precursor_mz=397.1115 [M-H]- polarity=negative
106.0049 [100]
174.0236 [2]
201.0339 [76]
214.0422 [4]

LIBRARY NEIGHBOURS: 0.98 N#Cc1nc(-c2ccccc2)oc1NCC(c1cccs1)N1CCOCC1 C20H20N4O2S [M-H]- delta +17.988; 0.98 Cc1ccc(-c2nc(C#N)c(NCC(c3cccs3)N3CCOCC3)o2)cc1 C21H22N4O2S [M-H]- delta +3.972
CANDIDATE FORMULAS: C23H15FN4O2 (+2.2 ppm), C20H19FN4O2S (-6.3 ppm), C11H12F6N10 (+9.3 ppm); 182 CHNOPSFCl formulas within 10 ppm
FORMULA: C20H19FN4O2S
FRAGMENTS: 214.0422 C11H5FN3O-, 106.0049 C4N3O-
SMILES: C1CN(C(CNc2oc(-c3ccc(F)cc3)nc2C#N)c2cccs2)CCO1
INSTRUMENT: Bruker timsTOF Pro 2
COLLISION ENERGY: 60 eV
CCS: 198.5
